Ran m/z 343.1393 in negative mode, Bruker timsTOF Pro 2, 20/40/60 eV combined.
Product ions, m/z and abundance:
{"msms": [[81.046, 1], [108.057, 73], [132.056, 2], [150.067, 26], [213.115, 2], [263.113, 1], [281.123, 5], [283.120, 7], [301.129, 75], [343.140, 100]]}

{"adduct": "[M-H]-", "formula": "C15H19F3N4O2", "smiles": "CC(=O)Nc1cccnc1NC(=O)C1CCN(CC(F)(F)F)CC1", "name": "N-(3-acetamidopyridin-2-yl)-1-(2,2,2-trifluoroethyl)piperidine-4-carboxamide"}
